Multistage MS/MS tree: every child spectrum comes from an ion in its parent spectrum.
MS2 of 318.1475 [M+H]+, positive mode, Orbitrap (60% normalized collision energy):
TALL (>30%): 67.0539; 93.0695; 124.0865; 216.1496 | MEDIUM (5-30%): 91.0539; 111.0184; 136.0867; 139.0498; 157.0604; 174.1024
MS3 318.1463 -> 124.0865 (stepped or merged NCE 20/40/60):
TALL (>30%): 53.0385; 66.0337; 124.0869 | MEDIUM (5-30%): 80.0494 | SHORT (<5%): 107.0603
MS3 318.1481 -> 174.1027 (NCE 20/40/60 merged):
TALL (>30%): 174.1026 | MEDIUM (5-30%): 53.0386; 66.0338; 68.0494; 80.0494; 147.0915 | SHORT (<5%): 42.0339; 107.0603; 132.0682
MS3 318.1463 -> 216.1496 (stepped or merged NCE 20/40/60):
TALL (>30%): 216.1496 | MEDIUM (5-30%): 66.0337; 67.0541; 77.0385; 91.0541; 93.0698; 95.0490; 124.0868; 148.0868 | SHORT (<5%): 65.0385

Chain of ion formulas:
C16H21ClN5+ -(C10H11ClN2)-> C6H10N3+
C16H21ClN5+ -(C6H9ClN2)-> C10H12N3+
C16H21ClN5+ -(C3H3ClN2)-> C13H18N3+
formula: C16H20ClN5
smiles: Cc1ncnc(N2C3CCC2CC(n2cc(Cl)cn2)C3)c1C
